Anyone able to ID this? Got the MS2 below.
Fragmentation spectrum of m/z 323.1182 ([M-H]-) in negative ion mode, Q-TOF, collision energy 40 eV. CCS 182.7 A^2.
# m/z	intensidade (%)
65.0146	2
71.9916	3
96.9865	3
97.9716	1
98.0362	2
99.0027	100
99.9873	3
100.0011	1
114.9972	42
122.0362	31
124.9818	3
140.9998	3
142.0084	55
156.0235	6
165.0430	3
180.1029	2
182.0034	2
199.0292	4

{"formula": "C14H20N4O3S", "smiles": "NC(=O)c1cnc(NC(=O)CNC(=O)CCC2CCCC2)s1", "name": "2-[2-(3-cyclopentylpropanamido)acetamido]-1,3-thiazole-5-carboxamide"}
